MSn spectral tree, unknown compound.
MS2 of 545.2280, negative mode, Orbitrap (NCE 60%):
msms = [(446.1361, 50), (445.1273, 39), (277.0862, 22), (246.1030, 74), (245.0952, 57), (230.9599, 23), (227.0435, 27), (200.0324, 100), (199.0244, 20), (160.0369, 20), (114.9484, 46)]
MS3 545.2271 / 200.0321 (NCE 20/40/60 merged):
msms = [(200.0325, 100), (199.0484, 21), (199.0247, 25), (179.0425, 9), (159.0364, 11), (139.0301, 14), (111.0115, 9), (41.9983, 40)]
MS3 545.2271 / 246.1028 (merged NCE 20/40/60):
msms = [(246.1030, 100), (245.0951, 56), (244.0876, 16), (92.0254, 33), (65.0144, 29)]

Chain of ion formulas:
C30H28F3N6O-, minus C14H16F3N3O gives C16H12N3-
{"adduct": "[M-H]-", "formula": "C30H29F3N6O", "smiles": "c1cc(CC)c(C#Cc2cnc3ccnn3c2)cc1C(=O)Nc1cc(CN2CCN(C)CC2)cc(C(F)(F)F)c1"}
